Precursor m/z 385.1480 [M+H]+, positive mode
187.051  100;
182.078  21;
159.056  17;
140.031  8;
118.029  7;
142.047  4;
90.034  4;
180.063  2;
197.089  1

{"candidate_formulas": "C13H24F4O8 (0.0 ppm), C15H21F5N4S (0.0 ppm), C20H18F2N4O2 (+2.5 ppm), C12H23ClF2N8S (-4.1 ppm), C13H15F3N10O (+6.5 ppm); 127 CHNOPSFCl formulas within 10 ppm", "formula": "C20H18F2N4O2", "fragments": "187.051 C10H7N2O2+; 182.078 C10H10F2N+; 142.047 C7H6F2N+; 140.031 C7H4F2N+; 118.029 C7H4NO+", "smiles": "Cc1nnc(-c2cccc(C(=O)NC3CCN(c4c(F)cccc4F)C3)c2)o1", "instrument": "Bruker timsTOF Pro 2", "collision_energy": "40 eV", "ccs": "195.8"}
